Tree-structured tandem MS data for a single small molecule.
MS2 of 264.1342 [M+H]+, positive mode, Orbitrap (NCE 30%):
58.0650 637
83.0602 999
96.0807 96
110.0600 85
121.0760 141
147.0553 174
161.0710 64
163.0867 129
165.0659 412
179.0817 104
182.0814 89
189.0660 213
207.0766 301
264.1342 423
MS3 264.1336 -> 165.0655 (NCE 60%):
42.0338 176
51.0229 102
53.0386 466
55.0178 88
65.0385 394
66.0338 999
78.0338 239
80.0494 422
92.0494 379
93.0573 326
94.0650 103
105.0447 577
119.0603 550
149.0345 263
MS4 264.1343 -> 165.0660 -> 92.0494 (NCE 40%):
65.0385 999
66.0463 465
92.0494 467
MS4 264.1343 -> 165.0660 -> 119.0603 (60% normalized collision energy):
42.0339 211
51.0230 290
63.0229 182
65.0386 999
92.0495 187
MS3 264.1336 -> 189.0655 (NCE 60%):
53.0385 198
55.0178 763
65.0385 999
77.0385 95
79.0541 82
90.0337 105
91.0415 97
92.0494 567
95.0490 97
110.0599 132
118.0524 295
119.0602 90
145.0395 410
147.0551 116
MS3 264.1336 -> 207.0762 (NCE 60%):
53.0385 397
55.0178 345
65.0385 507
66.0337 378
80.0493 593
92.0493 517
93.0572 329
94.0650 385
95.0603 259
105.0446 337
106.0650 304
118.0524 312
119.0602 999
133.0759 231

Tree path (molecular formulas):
C13H18N3O3+ -(C5H9NO)-> C8H9N2O2+ -(C2H3NO2)-> C6H6N+
C13H18N3O3+ -(C5H9NO)-> C8H9N2O2+ -(CH2O2)-> C7H7N2+
C13H18N3O3+ -(C3H9NO)-> C10H9N2O2+
C13H18N3O3+ -(C3H7N)-> C10H11N2O3+
Q: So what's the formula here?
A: C13H17N3O3
Q: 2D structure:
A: Cn1nccc1C1C(C(=O)O)CCC(=O)N1C1CC1
